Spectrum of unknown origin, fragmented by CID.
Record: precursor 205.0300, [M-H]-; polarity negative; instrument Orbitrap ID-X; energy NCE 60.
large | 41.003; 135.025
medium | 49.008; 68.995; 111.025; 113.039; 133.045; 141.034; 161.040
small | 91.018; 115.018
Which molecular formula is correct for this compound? C11H7FO3. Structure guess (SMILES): O=C(O)c1cc(F)ccc1-c1ccoc1.
